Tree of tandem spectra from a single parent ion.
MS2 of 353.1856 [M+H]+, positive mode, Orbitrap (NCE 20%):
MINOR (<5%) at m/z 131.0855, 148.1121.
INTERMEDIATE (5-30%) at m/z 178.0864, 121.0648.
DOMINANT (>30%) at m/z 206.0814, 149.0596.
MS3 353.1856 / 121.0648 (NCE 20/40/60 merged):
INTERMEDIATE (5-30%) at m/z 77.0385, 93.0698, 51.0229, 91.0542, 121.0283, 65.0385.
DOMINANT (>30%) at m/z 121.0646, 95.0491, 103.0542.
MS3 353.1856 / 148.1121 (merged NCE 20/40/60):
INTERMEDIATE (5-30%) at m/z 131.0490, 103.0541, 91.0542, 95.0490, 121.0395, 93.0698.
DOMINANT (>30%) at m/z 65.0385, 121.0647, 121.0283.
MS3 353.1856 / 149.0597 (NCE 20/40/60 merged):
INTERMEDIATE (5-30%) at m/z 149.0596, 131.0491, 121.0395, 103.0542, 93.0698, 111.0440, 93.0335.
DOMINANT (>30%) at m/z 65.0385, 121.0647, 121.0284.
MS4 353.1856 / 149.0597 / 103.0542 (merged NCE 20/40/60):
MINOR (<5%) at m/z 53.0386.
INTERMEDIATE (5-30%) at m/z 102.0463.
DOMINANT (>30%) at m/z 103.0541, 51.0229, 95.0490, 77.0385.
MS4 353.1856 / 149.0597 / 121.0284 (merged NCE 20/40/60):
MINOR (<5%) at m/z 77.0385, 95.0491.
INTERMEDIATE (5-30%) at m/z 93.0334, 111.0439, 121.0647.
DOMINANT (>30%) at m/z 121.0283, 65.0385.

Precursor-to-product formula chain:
C21H25N2O3+, minus C13H16N2O2 gives C8H9O+
C21H25N2O3+, minus C11H11NO3 gives C10H14N+
C21H25N2O3+, minus C12H16N2O gives C9H9O2+, minus CH2O2 gives C8H7+
C21H25N2O3+, minus C12H16N2O gives C9H9O2+, minus C2H4 gives C7H5O2+
Q: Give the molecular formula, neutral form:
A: C21H24N2O3
Q: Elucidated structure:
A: CCOc1ccccc1C(=O)NCC(=O)NC1CC(c2ccccc2)C1
